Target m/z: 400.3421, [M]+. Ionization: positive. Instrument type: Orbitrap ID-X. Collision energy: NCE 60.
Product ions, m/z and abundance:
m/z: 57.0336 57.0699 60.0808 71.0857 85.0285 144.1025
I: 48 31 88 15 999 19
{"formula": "C23H46NO4+", "precursor_ion": "C23H46NO4+", "fragments": "85.0285 C4H5O2+; 60.0808 C3H10N+; 57.0336 C3H5O+", "diagnostic_ions": "85.0285 = acylcarnitine marker; 60.0808 = protonated trimethylamine; 57.0699 = butyl cation", "np_class": "Fatty acids / Fatty esters", "smiles": "CCCCCCCCCCCCCCCC(=O)OC(CC(=O)O)C[N+](C)(C)C", "name": "Palmitoylcarnitine", "main_family": "Hominidae"}
